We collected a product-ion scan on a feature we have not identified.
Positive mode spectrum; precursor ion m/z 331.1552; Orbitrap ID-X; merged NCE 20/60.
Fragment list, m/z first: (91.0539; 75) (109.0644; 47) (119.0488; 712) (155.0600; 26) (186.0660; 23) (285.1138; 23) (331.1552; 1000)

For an [M+H]+ ion, the uncharged species has mass 331.1552 - 1.0073 = 330.1479 Da.
Tolerance 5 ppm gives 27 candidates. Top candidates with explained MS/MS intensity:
C20H18N4O -0.4 ppm, 100%
C10H16F2N10O +0.8 ppm, 97%
C17H19FN4O2 -3.9 ppm, 100%
Coverage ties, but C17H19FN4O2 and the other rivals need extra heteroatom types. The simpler C20H18N4O is right (-0.4 ppm; RDBE 14).
Fragment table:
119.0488 C8H7O+, loss of C12H12N4
91.0539 C7H7+, loss of C13H12N4O
Q: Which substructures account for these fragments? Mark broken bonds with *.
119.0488 *C(=O)c1ccc(C)cc1
91.0539 *c1ccc(C)cc1
Everything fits N-(1-ethylpyrazolo[3,4-b]quinolin-3-yl)-4-methylbenzamide, C20H18N4O, SMILES CCn1nc(NC(=O)c2ccc(C)cc2)c2cc3ccccc3nc21.
